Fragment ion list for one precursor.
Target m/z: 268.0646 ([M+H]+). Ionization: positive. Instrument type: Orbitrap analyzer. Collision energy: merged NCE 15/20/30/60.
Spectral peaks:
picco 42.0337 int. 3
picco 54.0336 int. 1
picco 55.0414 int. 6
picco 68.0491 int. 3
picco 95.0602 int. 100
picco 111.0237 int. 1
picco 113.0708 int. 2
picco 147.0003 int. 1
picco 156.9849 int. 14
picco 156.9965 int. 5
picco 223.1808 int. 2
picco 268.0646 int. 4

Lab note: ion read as [M+H]+, so M = 268.0646 - 1.0073 = 267.0573 Da.
Taking C12H11ClFN3O from the 13 candidates at 5 ppm (-0.5 ppm error, RDBE 8).
Going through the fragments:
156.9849 C7H3ClFO+, loss of C5H9N3
95.0602 C5H7N2+, loss of C7H5ClFNO
42.0337 C2H4N+, loss of C10H8ClFN2O
The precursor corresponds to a C12H11ClFN3O species with structure Cn1ccc(CNC(=O)c2ccc(F)cc2Cl)n1.
